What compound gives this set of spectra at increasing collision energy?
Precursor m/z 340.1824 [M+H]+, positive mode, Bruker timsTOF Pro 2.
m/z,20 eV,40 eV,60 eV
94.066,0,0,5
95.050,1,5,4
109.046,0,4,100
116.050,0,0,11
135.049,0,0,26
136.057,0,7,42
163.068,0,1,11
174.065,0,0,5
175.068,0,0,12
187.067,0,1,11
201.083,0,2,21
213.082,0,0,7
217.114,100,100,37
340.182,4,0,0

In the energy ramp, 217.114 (C13H14FN2+) starts as the base peak and 109.046 (C7H6F+) ends as it.
{"fragments": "217.114 C13H14FN2+; 201.083 C12H10FN2+; 187.067 C11H8FN2+; 175.068 C10H8FN2+; 163.068 C9H8FN2+; 109.046 C7H6F+", "formula": "C20H22FN3O", "smiles": "c1(-n2ccnc2C2N(C(=O)C#CC(C)C)CC2(C)C)cccc(F)c1"}
